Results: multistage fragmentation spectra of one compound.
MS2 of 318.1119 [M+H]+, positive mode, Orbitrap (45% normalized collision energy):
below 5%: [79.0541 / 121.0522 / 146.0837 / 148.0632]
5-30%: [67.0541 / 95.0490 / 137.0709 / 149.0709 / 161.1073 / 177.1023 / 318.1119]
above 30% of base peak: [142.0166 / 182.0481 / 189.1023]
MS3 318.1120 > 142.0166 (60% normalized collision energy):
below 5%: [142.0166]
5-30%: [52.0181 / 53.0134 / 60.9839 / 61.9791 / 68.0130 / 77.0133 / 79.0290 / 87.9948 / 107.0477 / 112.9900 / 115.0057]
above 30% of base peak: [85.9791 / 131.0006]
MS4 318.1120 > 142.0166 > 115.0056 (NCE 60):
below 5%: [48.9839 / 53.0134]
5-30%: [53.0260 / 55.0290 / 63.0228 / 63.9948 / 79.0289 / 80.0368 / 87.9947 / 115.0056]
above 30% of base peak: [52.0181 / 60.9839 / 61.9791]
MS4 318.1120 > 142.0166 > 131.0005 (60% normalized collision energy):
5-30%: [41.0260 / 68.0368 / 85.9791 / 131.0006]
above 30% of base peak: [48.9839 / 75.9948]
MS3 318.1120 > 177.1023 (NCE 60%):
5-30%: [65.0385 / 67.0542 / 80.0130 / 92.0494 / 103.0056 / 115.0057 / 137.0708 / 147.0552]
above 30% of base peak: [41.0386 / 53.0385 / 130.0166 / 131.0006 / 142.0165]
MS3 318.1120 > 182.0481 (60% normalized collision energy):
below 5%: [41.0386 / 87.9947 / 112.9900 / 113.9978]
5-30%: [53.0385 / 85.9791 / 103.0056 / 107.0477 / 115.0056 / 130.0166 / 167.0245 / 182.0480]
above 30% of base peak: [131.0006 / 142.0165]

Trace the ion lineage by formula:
C15H17ClN5O+ -(C10H12N2O)-> C5H5ClN3+ -(CHN)-> C4H4ClN2+
C15H17ClN5O+ -(C5H4ClN3)-> C10H13N2O+
C15H17ClN5O+ -(C7H8N2O)-> C8H9ClN3+
Molecular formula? C15H16ClN5O
Elucidated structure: O=c1ccc(C2CC2)nn1CC1CN(c2ncc(Cl)cn2)C1
Can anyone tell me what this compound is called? 2-{[1-(5-chloropyrimidin-2-yl)azetidin-3-yl]methyl}-6-cyclopropyl-2,3-dihydropyridazin-3-one
